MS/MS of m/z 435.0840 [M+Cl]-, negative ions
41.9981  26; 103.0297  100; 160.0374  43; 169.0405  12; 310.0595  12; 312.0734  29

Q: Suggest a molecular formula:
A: C20H15F3N4O2
Q: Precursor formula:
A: C20H15ClF3N4O2-
Q: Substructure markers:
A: 41.9981 = cyanate
Q: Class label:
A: Benzene and substituted derivatives / Trifluoromethylbenzenes
Q: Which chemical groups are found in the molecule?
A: ketone; nitrile; urea; benzene ring; pyridine; trifluoromethyl
Q: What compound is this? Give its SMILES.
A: CC(=O)C1=C(C)N(c2cccc(C(F)(F)F)c2)C(=O)NC1c1ccc(C#N)nc1
Q: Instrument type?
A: Orbitrap ID-X
Q: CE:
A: NCE 60
